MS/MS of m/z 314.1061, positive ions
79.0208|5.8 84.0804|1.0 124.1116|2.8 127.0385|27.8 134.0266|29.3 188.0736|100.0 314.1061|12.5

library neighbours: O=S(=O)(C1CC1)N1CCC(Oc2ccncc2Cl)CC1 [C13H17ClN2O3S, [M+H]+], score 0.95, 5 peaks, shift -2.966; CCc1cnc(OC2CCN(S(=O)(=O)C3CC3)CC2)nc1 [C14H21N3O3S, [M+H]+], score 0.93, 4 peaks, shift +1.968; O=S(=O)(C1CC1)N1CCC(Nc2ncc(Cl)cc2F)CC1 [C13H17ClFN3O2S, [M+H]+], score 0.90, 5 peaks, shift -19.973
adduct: [M+H]+
candidate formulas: C12H13F2N5O3 (+0.6 ppm), C14H19NO5S (+1.4 ppm), C12H21F2NO2S2 (+2.1 ppm), C16H16N3O2P (+2.6 ppm), C8H20N5O4PS (+4.7 ppm); 24 CHNOPSFCl formulas within 5 ppm
formula: C14H19NO5S
fragments: 188.0736 C8H14NO2S+; 134.0266 C4H8NO2S+; 127.0385 C6H7O3+
smiles: Cc1cc(OC2CCN(S(=O)(=O)C3CC3)CC2)cc(=O)o1
instrument: Orbitrap ID-X
collision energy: NCE 15%
